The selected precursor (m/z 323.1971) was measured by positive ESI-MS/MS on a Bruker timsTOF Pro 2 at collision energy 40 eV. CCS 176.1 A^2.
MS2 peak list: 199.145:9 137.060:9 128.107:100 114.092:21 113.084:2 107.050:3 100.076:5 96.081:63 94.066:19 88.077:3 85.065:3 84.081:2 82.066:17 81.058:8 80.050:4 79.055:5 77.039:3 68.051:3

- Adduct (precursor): [M+H]+
- Peak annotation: 128.107 C7H14NO+, 114.092 C6H12NO+, 96.081 C6H10N+
- Note: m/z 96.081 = C6H10N+
- If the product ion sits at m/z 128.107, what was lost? C10H13NO3
- What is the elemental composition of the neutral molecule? C17H26N2O4
- Unsaturation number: 6
- Please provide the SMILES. COc1cccc(OCC(=O)N(C)CC2CC(OC)CN2C)c1
